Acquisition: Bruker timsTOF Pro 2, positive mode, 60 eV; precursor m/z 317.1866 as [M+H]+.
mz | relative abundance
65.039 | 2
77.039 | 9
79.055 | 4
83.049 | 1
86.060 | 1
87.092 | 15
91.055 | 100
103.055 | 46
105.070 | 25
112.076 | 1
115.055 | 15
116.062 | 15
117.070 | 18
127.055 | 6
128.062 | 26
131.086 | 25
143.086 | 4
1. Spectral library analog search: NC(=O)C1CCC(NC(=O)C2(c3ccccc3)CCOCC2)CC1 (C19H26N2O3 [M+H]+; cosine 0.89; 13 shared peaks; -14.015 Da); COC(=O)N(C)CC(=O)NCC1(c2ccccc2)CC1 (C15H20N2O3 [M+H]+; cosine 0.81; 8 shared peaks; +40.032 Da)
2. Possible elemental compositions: C18H24N2O3 (+2.0 ppm), C16H26F2N2S (+2.7 ppm), C15H28ClF3O (+3.9 ppm), C12H26F2N2O5 (-5.2 ppm), C18H27ClF2 (+7.6 ppm); 24 CHNOPSFCl formulas within 10 ppm
3. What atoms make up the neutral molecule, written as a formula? C18H24N2O3
4. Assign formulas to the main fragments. 131.086 C10H11+; 128.062 C10H8+; 105.070 C8H9+; 103.055 C8H7+; 91.055 C7H7+
5. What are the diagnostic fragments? 77.039 = phenyl
6. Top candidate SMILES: CC(=O)N1CCN(C(=O)C2(c3ccccc3)CCOCC2)CC1
7. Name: 1-[4-(4-phenyloxane-4-carbonyl)piperazin-1-yl]ethan-1-one
